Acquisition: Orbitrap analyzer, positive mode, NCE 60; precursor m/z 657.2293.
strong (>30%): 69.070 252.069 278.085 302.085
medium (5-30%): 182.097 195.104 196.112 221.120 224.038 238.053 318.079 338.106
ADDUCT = [M]+
FORMULA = C33H41N2O8S2+
GROUPS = carboxylic acid; aniline nitrogen; sulfonic acid; benzene ring
SMILES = C1(C=CC=CC=C2N(CC)c3ccc(S(=O)(=O)O)cc3C2(C)C)=[N+](CCCCCC(=O)O)c2ccc(S(=O)(=O)O)cc2C1(C)C
